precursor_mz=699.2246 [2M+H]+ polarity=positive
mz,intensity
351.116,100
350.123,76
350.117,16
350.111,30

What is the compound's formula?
C16H19N3O4S
Best-matching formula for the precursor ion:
C32H39N6O8S2+
MS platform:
Bruker timsTOF Pro 2
CE:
20/40 eV combined
Collision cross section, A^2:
234.4
